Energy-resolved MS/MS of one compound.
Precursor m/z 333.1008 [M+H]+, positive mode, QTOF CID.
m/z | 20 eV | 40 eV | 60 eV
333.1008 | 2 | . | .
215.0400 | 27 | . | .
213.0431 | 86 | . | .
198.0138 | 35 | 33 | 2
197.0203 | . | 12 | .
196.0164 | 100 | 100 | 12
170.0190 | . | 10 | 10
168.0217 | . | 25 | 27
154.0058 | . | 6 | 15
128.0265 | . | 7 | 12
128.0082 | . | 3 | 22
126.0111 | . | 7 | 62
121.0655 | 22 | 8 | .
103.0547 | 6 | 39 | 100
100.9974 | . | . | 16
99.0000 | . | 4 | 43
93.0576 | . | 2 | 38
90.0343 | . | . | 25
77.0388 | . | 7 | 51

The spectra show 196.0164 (C9H7ClNO2+) as the strongest signal at low energy, with 103.0547 (C8H7+) taking its place at high energy.
Fragments: 213.0431 C9H10ClN2O2+; 196.0164 C9H7ClNO2+; 168.0217 C8H7ClNO+; 154.0058 C7H5ClNO+; 128.0265 C6H7ClN+; 126.0111 C6H5ClN+; 121.0655 C8H9O+; 103.0547 C8H7+
Formula: C17H17ClN2O3
Name: 2-chloro-5-acetamido-N-(2-hydroxy-1-phenylethyl)benzamide
Smiles: CC(=O)Nc1ccc(Cl)c(C(=O)NC(CO)c2ccccc2)c1
